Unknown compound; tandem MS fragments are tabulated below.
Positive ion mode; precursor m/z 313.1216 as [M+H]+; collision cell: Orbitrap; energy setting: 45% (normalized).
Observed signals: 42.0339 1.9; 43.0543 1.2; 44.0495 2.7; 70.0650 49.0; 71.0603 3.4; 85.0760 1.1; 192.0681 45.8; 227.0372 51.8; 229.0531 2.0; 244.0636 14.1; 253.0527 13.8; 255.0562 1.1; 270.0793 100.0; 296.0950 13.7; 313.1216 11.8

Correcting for [M+H]+, the parent compound comes out at 313.1216 - 1.0073 = 312.1143 Da.
Searched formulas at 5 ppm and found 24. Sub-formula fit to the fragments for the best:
C14H20N2O4S -0.2 ppm, 85%
C17H17ClN4 +0.5 ppm, 100%
C12H14F2N6O2 -1.0 ppm, 100%
C7H15ClF2N10 +1.8 ppm, 99%
Tie-break: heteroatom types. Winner C17H17ClN4 (+0.5 ppm, RDBE 11); runner-up C12H14F2N6O2 needs more element kinds.
Main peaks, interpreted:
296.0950 C17H15ClN3+, loss of ammonia (H3N)
270.0793 C15H13ClN3+, loss of C2H5N
253.0527 C15H10ClN2+, loss of C2H8N2
244.0636 C13H11ClN3+, loss of C4H7N
227.0372 C13H8ClN2+, loss of C4H10N2
192.0681 C13H8N2+, loss of C4H10ClN2
70.0650 C4H8N+, loss of C13H10ClN3
Bond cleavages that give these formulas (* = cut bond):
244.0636 *N(*)C1=Nc2cc(Cl)ccc2Nc2ccccc21
227.0372 *C1=Nc2cc(Cl)ccc2Nc2ccccc21
192.0681 *C1=Nc2cc(*)ccc2Nc2ccccc21
70.0650 *CCNCC*
Best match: N-Desmethylclozapine (C17H17ClN4), SMILES Clc1ccc2c(c1)N=C(N1CCNCC1)c1ccccc1N2
Chemical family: Organoheterocyclic compounds > Benzodiazepines > Dibenzodiazepines
